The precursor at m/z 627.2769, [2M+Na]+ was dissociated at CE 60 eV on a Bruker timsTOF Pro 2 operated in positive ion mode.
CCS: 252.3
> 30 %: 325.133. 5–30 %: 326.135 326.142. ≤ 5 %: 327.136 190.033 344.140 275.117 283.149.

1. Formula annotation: C17H19FN2O2
2. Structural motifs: amide; benzene ring; pyrrolidine; aryl fluoride
3. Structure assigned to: 5-(2-fluorophenyl)-4-(2,3,4-trimethylpyrrolidine-1-carbonyl)-1,3-oxazole
4. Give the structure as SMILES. CC1CN(C(=O)c2ncoc2-c2ccccc2F)C(C)C1C
